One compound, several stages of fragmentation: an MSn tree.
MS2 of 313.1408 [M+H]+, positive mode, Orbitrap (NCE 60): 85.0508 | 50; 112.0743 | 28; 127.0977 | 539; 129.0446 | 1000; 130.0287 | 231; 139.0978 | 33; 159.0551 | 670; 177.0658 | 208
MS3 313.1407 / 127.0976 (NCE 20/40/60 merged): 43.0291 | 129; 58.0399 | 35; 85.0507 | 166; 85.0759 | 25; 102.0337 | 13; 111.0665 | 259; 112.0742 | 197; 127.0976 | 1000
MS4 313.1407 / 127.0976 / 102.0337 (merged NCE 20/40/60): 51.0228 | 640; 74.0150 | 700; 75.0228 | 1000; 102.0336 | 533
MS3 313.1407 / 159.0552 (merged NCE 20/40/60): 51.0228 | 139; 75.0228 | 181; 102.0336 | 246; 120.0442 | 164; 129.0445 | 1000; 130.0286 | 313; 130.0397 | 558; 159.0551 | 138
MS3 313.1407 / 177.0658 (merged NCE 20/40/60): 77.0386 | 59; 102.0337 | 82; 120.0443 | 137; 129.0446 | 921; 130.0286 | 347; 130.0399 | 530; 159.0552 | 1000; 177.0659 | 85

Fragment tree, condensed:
C15H17N6O2+, minus C10H6N2O2 gives C5H11N4+
C15H17N6O2+, minus C6H10N4O gives C9H7N2O+
Q: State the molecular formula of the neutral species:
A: C15H16N6O2
Q: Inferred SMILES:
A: CC(C)c1nc(NC(=O)Cn2cnc3ccccc3c2=O)n[nH]1
